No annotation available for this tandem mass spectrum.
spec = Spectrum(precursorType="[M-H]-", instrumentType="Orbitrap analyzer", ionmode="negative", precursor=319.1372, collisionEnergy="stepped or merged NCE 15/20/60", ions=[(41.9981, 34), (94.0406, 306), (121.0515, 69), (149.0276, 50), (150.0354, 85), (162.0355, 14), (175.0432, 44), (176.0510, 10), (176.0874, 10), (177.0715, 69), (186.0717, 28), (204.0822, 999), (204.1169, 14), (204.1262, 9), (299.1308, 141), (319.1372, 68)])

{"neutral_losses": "FH (hydrogen fluoride) to 299.1308", "formula": "C16H18F2N4O", "groups": "amide, benzene ring, aryl fluoride", "smiles": "CC(NC(=O)C1(c2ccc(F)cc2F)CCCC1)c1ncn[nH]1"}
